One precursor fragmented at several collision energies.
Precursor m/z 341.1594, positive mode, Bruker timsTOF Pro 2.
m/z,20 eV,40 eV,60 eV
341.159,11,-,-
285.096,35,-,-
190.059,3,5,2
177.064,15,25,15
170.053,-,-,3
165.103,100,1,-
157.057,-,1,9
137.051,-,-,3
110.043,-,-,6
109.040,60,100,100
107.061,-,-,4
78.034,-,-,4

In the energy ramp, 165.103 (C9H13N2O+) starts as the base peak and 109.040 (C5H5N2O+) ends as it.
ADDUCT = [M+H]+
FRAGMENTS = 285.096 C12H12F3N4O+; 177.064 C7H8F3N2+; 165.103 C9H13N2O+; 109.040 C5H5N2O+
FORMULA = C16H19F3N4O
SMILES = Cc1cc(C(=O)N(CC(F)(F)F)c2ccccn2)nn1C(C)(C)C
